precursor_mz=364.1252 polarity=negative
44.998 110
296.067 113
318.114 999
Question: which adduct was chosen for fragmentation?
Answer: [M+Cl]-
Question: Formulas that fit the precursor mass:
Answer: C8H21F2N9OS (0.0 ppm), C10H19N9O4 (-0.6 ppm), C18H23N3OS (-1.2 ppm), C14H26ClF2NO3 (-3.4 ppm); 18 CHNOPSFCl formulas within 5 ppm
Question: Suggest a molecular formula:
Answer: C18H23N3OS
Question: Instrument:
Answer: Orbitrap ID-X
Question: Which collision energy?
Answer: 15% (normalized)
